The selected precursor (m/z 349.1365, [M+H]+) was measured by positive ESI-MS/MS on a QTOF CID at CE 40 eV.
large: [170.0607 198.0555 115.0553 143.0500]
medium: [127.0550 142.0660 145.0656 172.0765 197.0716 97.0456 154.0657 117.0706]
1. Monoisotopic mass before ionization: 348.1285
2. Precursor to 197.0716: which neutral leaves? C9H9FO
3. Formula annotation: C18H18F2N2O3
4. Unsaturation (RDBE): 10
5. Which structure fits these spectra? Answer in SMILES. O=C(NC1CCCC(F)(F)C1O)c1noc2c1CCc1ccccc1-2
6. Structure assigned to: rac-N-[(1R,2S)-3,3-difluoro-2-hydroxycyclohexyl]-4H,5H-naphtho[2,1-d][1,2]oxazole-3-carboxamide
